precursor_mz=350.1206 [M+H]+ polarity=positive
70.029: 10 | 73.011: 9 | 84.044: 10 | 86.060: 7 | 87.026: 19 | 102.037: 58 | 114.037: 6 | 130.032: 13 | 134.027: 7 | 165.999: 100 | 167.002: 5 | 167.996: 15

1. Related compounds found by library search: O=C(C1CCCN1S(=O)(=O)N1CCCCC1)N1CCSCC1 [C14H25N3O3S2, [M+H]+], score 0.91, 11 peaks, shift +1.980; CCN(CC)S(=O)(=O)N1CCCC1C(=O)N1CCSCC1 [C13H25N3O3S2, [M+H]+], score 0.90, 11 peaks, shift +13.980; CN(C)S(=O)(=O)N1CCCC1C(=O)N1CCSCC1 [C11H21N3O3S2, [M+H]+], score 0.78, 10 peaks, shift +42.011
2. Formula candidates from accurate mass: C13H23N3O4S2 (+0.9 ppm), C10H24NO10P (-1.3 ppm), C16H14F3N5O (-4.9 ppm); 83 CHNOPSFCl formulas within 10 ppm
3. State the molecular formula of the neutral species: C13H23N3O4S2
4. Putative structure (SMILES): O=C(C1CCCN1S(=O)(=O)N1CCOCC1)N1CCSCC1
5. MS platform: Bruker timsTOF Pro 2
6. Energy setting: 60 eV
7. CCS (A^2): 173.4
